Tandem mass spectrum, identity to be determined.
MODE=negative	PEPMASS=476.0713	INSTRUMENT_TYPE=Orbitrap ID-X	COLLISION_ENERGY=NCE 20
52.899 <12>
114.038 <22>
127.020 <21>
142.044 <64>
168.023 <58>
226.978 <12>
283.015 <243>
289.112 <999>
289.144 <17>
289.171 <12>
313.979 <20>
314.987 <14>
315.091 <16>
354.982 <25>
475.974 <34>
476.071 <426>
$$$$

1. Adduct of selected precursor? [M-H]-
2. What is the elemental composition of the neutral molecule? C21H21Cl2N5O2S
3. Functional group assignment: amide, thioether, benzene ring, aryl chloride
4. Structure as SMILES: CC(NC(=O)CSc1nnc(CC(=O)Nc2ccc(Cl)c(Cl)c2)n1C)c1ccccc1
